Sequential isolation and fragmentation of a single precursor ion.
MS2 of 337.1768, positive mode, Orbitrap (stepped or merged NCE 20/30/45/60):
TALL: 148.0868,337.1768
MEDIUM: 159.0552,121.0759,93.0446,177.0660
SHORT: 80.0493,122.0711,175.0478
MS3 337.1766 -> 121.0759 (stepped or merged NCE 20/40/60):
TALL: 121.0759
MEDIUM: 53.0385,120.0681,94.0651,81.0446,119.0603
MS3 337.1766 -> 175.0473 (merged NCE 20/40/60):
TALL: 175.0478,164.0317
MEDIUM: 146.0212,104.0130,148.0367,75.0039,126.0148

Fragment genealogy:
C18H21N6O+ -(C11H12N4O)-> C7H9N2+
adduct	[M+H]+
formula	C18H20N6O
smiles	Cc1ccc(N2CC(N(C)C(=O)c3nn(C)c4ccccc34)C2)nn1
